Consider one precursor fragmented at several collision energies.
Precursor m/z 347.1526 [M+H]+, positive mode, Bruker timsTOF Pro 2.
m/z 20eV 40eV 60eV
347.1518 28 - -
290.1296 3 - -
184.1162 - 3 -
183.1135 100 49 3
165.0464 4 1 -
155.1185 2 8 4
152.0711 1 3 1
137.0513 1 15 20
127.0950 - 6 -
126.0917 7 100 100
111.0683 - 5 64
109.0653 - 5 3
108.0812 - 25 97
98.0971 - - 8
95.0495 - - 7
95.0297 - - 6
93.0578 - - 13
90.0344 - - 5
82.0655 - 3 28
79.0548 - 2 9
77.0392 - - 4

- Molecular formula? C17H19FN4O3
- Assigned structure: O=C1NCC2(CCOCC2)C1NCc1nc(-c2ccccc2F)no1
